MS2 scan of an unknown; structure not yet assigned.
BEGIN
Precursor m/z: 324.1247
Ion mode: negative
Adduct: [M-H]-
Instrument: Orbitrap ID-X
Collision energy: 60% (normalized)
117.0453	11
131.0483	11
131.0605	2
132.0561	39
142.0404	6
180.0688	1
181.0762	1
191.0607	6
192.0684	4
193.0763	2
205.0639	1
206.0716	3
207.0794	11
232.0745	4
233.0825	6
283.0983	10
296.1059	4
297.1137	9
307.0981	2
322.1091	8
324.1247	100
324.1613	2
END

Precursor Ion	C20H14N5-
Fragments	207.0794 C13H9N3-; 191.0607 C13H7N2-; 132.0561 C7H6N3-; 131.0483 C7H5N3-; 117.0453 C7H5N2-
Formula	C20H15N5
Rdbe	16
Groups	aniline nitrogen; benzene ring; imidazole
Smiles	c1cc(Nc2nc3ccccc3[nH]2)cc(-c2nc3ccccc3[nH]2)c1
